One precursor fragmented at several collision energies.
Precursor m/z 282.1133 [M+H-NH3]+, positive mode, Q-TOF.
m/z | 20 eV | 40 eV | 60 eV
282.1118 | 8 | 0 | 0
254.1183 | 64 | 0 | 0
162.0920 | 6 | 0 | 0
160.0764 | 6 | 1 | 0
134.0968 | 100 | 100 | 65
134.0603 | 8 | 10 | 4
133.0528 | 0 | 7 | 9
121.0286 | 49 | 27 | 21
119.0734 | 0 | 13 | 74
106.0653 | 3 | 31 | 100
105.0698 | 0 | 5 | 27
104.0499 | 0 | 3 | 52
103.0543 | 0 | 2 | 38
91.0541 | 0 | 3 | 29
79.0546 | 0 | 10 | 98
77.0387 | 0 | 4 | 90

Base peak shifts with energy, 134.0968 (C9H12N+) first, then 106.0653 (C7H8N+) at the top of the ramp.
Annotate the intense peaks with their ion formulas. 254.1183 C16H16NO2+; 134.0968 C9H12N+; 134.0603 C8H8NO+; 121.0286 C7H5O2+; 119.0734 C8H9N+; 106.0653 C7H8N+; 105.0698 C8H9+; 104.0499 C7H6N+. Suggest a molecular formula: C17H18N2O3. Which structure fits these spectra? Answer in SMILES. c1ccc(OCC(=O)Nc2cccc(CC)c2)c(C(N)=O)c1.
